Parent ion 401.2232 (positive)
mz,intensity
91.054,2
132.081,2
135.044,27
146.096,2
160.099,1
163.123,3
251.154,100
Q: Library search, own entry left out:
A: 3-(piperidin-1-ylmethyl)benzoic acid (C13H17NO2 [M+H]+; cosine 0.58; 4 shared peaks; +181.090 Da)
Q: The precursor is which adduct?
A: [M+H]+
Q: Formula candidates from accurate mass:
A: C23H29FN2O3 (-0.7 ppm), C20H33ClF4O (+0.8 ppm), C26H28N2O2 (+2.1 ppm), C16H34F2N4OS2 (+4.3 ppm); 38 CHNOPSFCl formulas within 5 ppm
Q: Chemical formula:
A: C26H28N2O2
Q: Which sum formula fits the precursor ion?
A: C26H29N2O2+
Q: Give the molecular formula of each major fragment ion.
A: 251.154 C17H19N2+, 135.044 C8H7O2+
Q: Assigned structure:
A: N1(c2ccccc2)CCN(C(CC(=O)c2ccc(OC)cc2)c2ccccc2)CC1
Q: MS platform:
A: Orbitrap ID-X
Q: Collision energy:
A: 30% (normalized)
